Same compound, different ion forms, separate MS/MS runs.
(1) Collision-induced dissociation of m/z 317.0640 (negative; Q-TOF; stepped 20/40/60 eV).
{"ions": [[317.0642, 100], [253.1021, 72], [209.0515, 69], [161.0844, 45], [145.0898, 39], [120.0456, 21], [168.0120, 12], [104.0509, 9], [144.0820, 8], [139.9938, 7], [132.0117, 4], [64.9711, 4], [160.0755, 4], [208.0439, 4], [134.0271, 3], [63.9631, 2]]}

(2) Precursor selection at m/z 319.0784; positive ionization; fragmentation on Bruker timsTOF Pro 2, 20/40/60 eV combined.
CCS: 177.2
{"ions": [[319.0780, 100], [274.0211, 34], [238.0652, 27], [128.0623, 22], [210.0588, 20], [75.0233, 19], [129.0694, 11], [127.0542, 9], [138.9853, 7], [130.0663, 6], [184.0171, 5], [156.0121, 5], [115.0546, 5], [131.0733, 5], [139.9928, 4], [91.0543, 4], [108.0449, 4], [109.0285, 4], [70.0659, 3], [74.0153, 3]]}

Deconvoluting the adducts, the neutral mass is 318.0713 from 317.0640 as [M-H]-; 318.0711 from 319.0784 as [M+H]+.
Question: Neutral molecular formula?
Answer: C12H18N2O4S2
Question: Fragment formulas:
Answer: from the [M+H]+ precursor, 274.0211 C10H12NO4S2+, 210.0588 C10H12NO2S+, 156.0121 C6H6NO2S+, 138.9853 C6H3O2S+, 75.0233 C6H3+
Question: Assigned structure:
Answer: CN(C)S(=O)(=O)c1ccc(S(=O)(=O)NCC2CC2)cc1
